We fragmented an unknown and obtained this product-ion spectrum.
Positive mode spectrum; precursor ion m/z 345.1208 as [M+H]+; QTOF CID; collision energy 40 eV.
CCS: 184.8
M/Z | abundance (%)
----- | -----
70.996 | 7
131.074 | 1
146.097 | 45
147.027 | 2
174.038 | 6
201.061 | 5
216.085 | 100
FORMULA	C17H20N4S2
SMILES	Cc1nnc(SCc2csc(-c3ccc(C(C)C)cc3)n2)n1C
